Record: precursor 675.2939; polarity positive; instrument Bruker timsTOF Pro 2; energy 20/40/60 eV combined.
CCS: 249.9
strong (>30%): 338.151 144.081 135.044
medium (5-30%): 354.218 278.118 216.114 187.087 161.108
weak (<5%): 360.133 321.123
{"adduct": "[2M+H]+", "formula": "C19H19N3O3", "precursor_ion": "C38H39N6O6+", "fragments": "338.151 C19H20N3O3+; 321.123 C19H17N2O3+; 216.114 C12H14N3O+; 187.087 C11H11N2O+; 161.108 C10H13N2+; 144.081 C10H10N+; 135.044 C8H7O2+", "smiles": "O=C(NCCc1c[nH]c2ccccc12)NCc1ccc2c(c1)OCO2"}
